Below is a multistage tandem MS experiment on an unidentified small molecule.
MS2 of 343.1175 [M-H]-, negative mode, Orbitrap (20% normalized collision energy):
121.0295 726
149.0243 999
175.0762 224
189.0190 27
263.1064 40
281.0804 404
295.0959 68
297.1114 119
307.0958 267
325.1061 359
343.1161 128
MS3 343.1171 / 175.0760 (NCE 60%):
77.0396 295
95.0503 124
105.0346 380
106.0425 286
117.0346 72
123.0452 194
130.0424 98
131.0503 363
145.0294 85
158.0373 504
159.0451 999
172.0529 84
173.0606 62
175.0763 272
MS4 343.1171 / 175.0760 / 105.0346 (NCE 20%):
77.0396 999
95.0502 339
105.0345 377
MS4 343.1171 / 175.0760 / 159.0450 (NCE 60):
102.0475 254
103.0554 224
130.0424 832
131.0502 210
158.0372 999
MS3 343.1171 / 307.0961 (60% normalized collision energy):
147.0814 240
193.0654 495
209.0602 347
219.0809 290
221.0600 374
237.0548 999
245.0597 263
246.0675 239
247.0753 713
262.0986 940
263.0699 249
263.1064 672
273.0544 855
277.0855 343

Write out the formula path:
C19H19O6-, minus C8H8O4 gives C11H11O2-, minus C4H6O gives C7H5O-
C19H19O6-, minus C8H8O4 gives C11H11O2-, minus CH4 gives C10H7O2-
C19H19O6-, minus H4O2 gives C19H15O4-
Top-ranked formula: C19H20O6. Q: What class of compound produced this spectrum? Tetralins. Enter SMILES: CC1CC(=O)C2=C(C1)CC(O)C1(O)C2C(=O)c2cccc(O)c2C1O. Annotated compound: Elmycin A. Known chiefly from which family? Streptomycetaceae.
